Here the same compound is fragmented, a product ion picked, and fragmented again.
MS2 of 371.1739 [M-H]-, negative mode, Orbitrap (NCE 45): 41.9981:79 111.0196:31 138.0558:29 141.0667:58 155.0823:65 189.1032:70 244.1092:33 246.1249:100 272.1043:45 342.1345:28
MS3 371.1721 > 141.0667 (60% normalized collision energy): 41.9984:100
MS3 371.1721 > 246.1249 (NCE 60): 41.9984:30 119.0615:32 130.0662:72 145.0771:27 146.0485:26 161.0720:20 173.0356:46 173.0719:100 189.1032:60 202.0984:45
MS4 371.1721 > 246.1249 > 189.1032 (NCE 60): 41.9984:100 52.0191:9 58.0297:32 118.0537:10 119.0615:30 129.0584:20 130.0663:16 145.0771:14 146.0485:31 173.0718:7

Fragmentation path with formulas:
C19H23N4O4- -(C13H14N2O2)-> C6H9N2O2-
C19H23N4O4- -(C6H7NO2)-> C13H16N3O2- -(C2H3NO)-> C11H13N2O-
1. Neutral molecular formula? C19H24N4O4
2. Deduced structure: CCC1(C)NC(=O)N(CC(=O)Nc2ccc3c(c2)CCCN3C(C)=O)C1=O
